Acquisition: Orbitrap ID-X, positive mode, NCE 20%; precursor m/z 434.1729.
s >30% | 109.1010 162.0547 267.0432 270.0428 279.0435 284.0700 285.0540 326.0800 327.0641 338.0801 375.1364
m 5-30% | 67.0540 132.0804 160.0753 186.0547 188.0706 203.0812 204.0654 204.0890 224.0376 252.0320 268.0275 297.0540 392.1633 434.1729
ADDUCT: [M+H]+
NEUTRAL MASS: 433.1671
FRAGMENTS: 392.1633 C19H26N3O4S+; 375.1364 C19H23N2O4S+; 338.0801 C14H16N3O5S+; 326.0800 C13H16N3O5S+; 284.0700 C11H14N3O4S+; 279.0435 C12H11N2O4S+; 267.0432 C11H11N2O4S+; 109.1010 C8H13+
FORMULA: C21H27N3O5S
SMILES: COc1ccc(-c2c(C)noc2NC(C)=O)cc1S(=O)(=O)NCCC1=CCCCC1
NAME: N-[4-(3-{[2-(CYCLOHEX-1-EN-1-YL)ETHYL]SULFAMOYL}-4-METHOXYPHENYL)-3-METHYL-1,2-OXAZOL-5-YL]ACETAMIDE
